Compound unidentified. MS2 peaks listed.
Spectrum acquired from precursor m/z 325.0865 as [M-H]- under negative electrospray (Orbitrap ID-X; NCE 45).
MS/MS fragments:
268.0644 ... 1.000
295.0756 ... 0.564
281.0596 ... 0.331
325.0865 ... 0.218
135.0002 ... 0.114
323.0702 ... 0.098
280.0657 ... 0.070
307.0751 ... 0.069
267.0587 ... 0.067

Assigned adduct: [M-H]-. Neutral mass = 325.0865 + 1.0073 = 326.0938 Da.
Accurate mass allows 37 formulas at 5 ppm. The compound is C17H15ClN4O (+1.0 ppm, 12 rings plus double bonds).
Peak-by-peak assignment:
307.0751 C17H12ClN4-, loss of water (H2O)
295.0756 C16H12ClN4-, loss of formaldehyde (CH2O)
281.0596 C15H10ClN4-, loss of C2H4O
280.0657 C16H11ClN3-, loss of CH3NO
268.0644 C15H11ClN3-, loss of C2H3NO
Substructure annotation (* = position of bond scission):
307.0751 *CCNc1nc(-c2ccccc2)nnc1-c1ccc(Cl)cc1
295.0756 *CNc1nc(-c2ccccc2)nnc1-c1ccc(Cl)cc1
281.0596 *Nc1nc(-c2ccccc2)nnc1-c1ccc(Cl)cc1
268.0644 *c1nc(-c2ccccc2)nnc1-c1ccc(Cl)cc1
This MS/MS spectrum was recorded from OCCNc1nc(-c2ccccc2)nnc1-c1ccc(Cl)cc1, which has the formula C17H15ClN4O.
